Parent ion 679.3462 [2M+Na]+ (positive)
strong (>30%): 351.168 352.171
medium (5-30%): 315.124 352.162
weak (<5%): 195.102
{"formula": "C19H24N2O3", "fragments": "351.168 C19H24N2NaO3+", "smiles": "COC1CC(C(=O)NCCOc2ccc3ccccc3c2)N(C)C1", "instrument": "Bruker timsTOF Pro 2", "collision_energy": "20 eV", "ccs": "255.2"}
